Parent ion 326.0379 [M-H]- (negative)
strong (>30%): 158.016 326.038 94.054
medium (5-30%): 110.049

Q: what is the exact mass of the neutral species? 327.0444. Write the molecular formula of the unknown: C13H14ClN3O3S. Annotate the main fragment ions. 94.054 C5H6N2-. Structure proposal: c12ccc(Cl)cc1N(S(=O)(=O)c1c(C)n[nH]c1C)CCO2. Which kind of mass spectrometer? Bruker timsTOF Pro 2. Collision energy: stepped 20/40/60 eV. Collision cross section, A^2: 165.2.
